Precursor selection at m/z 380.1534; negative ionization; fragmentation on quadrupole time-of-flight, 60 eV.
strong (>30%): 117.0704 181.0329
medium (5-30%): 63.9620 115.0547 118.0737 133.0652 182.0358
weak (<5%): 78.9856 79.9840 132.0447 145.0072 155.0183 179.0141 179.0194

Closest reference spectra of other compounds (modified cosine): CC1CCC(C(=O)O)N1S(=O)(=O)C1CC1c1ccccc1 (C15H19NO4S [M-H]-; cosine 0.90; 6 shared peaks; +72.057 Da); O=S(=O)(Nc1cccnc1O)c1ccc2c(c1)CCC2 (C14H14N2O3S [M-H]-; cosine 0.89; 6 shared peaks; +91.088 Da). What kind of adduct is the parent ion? [M+HCOO]-. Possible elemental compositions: C18H25NO3S (-0.9 ppm), C8H21ClF3N9 (-2.6 ppm), C15H27Cl2N3O (+6.2 ppm); 38 CHNOPSFCl formulas within 10 ppm. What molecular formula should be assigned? C18H25NO3S. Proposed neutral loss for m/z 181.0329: C10H17NO3. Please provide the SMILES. CC1CCCC(NC(=O)C2CCS(=O)(=O)c3ccccc32)C1C.
